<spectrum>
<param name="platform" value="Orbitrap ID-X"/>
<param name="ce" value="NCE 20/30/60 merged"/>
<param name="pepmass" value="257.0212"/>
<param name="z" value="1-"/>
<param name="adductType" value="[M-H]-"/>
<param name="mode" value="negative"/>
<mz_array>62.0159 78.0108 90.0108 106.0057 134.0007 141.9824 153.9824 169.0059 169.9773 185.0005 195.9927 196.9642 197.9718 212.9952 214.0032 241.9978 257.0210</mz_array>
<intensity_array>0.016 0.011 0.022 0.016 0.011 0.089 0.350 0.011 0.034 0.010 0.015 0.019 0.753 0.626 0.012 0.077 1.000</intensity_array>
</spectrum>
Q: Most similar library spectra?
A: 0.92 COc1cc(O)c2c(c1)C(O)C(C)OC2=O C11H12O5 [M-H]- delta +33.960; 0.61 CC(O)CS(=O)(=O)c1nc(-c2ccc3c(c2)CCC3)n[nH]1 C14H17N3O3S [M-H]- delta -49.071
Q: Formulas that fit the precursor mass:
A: C8H13F2O3PS (-2.4 ppm), C15H5F3O (-3.0 ppm), C11H11ClO5 (-4.0 ppm); 17 CHNOPSFCl formulas within 5 ppm
Q: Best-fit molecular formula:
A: C11H11ClO5
Q: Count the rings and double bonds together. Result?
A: 6
Q: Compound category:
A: Organoheterocyclic compounds > Benzopyrans > 2-benzopyrans
Q: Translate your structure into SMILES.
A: c12c(cc(OC)c(Cl)c1O)C(O)C(C)OC2=O
Q: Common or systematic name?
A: 4-hydroxy-6-methoxy-7-chloromellein
